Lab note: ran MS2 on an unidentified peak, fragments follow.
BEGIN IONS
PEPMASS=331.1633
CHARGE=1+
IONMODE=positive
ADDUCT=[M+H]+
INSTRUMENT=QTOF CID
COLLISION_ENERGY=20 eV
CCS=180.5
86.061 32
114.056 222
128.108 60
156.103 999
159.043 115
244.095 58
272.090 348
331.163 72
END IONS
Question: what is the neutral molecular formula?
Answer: C16H21F3N2O2
Question: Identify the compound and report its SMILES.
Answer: FC(F)(F)C(NC(=O)CCCC(=O)NC(C)C)c1ccccc1
